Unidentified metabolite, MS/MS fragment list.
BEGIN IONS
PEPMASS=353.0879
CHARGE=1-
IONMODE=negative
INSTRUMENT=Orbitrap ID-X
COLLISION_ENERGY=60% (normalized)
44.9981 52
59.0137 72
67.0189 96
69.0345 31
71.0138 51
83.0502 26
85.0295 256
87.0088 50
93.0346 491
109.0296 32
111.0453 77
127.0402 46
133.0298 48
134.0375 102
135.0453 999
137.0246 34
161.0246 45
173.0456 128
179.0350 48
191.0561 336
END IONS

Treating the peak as [M-H]- leaves a neutral of 353.0879 + 1.0073 = 354.0952 Da.
5 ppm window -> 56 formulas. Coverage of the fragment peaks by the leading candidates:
C12H14F4N4O4 +0.2 ppm, 100%
C16H18O9 +0.3 ppm, 100%
C11H15N8O4P -0.6 ppm, 100%
C10H11FN10O4 +0.8 ppm, 100%
Rather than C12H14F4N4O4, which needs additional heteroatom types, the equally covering C16H18O9 is selected (+0.3 ppm, RDBE 8).
Top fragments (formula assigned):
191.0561 C7H11O6-, loss of a caffeoyl unit (C9H6O3); quinate
173.0456 C7H9O5-, loss of C9H8O4
135.0453 C8H7O2-, loss of C8H10O7
93.0346 C6H5O-, loss of C10H12O8
85.0295 C4H5O2-, loss of C12H12O7
Natural-product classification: Shikimates and Phenylpropanoids; Phenylpropanoids (C6-C3)
The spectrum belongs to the C16H18O9 compound c1cc(C=CC(=O)OC2C(O)CC(O)(C(=O)O)CC2O)cc(O)c1O.
